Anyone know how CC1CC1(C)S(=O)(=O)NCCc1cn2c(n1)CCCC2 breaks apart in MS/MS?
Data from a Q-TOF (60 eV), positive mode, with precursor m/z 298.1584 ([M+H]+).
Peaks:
107.061 <100>[C6H7N2+] 136.100 <96>[C8H12N2+] 149.108 <66>[C9H13N2+] 95.061 <16>[C5H7N2+] 135.092 <16>[C8H11N2+] 94.053 <14>[C5H6N2+] 80.050 <9> 121.076 <7>[C7H9N2+] 96.068 <5>[C5H8N2+] 134.084 <5>[C8H10N2+] 133.076 <3>[C8H9N2+]
